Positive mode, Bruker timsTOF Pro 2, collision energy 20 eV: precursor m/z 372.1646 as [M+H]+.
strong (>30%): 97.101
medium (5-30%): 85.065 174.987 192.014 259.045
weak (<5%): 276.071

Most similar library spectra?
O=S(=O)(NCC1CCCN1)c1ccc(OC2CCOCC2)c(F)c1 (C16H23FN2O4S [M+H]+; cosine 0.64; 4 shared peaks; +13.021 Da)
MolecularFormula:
C18H26FNO4S
Exercise: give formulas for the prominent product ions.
276.071 C11H15FNO4S+; 259.045 C11H12FO4S+; 192.014 C6H7FNO3S+; 174.987 C6H4FO3S+; 97.101 C7H13+; 85.065 C5H9O+
Proposed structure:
c1cc(OC2CCOCC2)c(F)cc1S(=O)(=O)NC1CCCC1(C)C
